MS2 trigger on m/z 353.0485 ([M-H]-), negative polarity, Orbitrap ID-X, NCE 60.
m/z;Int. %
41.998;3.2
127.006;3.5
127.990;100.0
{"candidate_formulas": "C14H15ClN4O3S (+1.2 ppm), C14H13Cl2FN6 (-1.4 ppm), C12H14N6O3S2 (-3.1 ppm), C12H11FN6O4S (+3.2 ppm); 74 CHNOPSFCl formulas within 5 ppm", "formula": "C14H15ClN4O3S", "smiles": "CC1CCn2ncc(C(=O)NS(=O)(=O)c3ccc(Cl)cn3)c2C1"}
